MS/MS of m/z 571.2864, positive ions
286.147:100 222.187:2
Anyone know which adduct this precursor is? [2M+H]+. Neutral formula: C14H23NO3S. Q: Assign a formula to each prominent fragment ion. 286.147 C14H24NO3S+. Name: 3-[1-(2,2-dimethylcyclopentanecarbonyl)azetidin-3-yl]-1lambda6-thietane-1,1-dione. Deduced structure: CC1(C)CCCC1C(=O)N1CC(C2CS(=O)(=O)C2)C1. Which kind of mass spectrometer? Bruker timsTOF Pro 2. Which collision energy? 40 eV. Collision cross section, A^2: 231.8.
